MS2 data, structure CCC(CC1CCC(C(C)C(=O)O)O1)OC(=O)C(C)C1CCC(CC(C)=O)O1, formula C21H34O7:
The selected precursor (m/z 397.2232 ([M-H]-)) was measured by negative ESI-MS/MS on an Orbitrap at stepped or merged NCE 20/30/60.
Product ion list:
```text
{57.0342, 36}
{73.0292, 69}
{83.0499, 9}
{97.0656, 13}
{123.0449, 5}
{125.0605, 12}
{137.0970, 19}
{141.0555, 23}
{181.0867, 22}
{197.1177, 20}
{199.0970, 100}
{215.1283, 5}
{271.1541, 21}
{339.1794, 10}
{379.2109, 12}
{397.2217, 16}
```
